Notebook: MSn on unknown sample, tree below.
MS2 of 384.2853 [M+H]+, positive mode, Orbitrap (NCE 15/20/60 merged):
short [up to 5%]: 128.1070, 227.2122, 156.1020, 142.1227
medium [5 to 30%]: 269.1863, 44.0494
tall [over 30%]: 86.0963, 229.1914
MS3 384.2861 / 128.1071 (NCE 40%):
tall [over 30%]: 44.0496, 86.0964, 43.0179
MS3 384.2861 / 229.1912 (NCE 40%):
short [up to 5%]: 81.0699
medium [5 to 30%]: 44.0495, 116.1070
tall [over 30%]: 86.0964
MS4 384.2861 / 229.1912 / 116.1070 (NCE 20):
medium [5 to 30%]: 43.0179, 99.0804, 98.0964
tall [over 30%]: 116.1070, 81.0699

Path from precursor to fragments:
C20H38N3O4+, minus C13H24N2O3 gives C7H14NO+
C20H38N3O4+, minus C8H13NO2 gives C12H25N2O2+, minus C6H11NO gives C6H14NO+
- Anyone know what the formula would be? C20H37N3O4
- Compound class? Organic acids and derivatives > Carboxylic acids and derivatives > Amino acids, peptides, and analogues
- Inferred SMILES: CCCCC(C=O)NC(=O)C(CC(C)C)NC(=O)C(CC(C)C)NC(C)=O
- Which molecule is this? Calpain inhibitor I
